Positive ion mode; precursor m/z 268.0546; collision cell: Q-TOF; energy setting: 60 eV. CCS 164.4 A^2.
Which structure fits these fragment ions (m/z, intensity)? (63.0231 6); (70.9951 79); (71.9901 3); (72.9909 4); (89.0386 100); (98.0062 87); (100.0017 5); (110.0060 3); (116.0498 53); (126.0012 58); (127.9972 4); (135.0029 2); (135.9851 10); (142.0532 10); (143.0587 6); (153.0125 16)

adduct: [M+H]+
formula: C14H9N3OS
groups: nitrile; benzene ring; thiophene; pyrimidine
smiles: O(c1ccc(C#N)cc1C)c1ncnc2ccsc12
